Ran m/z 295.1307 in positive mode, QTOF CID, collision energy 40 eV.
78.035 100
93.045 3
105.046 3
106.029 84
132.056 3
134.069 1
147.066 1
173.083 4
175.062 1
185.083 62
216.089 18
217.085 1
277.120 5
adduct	[M+H]+
neutral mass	294.1229
formula	C15H14N6O
fragments	277.120 C15H13N6+, 216.089 C10H10N5O+, 185.083 C10H9N4+, 173.083 C9H9N4+, 106.029 C6H4NO+, 105.046 C6H5N2+, 78.035 C5H4N+
smiles	Cc1ccc(-n2nc(C)cc2NC(=O)c2cccnc2)nn1
